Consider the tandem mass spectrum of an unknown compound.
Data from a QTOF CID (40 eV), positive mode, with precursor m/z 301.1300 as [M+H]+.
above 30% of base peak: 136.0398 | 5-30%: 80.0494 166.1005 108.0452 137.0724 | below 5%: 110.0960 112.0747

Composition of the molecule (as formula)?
C15H16N4O3
Structure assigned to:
7-(2-hydroxy-4-methylpyridine-3-carbonyl)-3-methyl-3H,4H,5H,6H,7H,8H-pyrido[3,4-d]pyrimidin-4-one
Please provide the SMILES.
Cc1ccnc(O)c1C(=O)N1CCc2c(ncn(C)c2=O)C1
